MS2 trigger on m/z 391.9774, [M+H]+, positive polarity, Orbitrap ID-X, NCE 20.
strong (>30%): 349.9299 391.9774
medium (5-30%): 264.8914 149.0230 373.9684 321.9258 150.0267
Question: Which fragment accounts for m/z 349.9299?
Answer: C8H6ClIN5O+
Question: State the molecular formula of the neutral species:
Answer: C11H11ClIN5O
Question: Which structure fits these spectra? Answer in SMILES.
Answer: CCCn1nnc(NC(=O)c2cc(I)ccc2Cl)n1
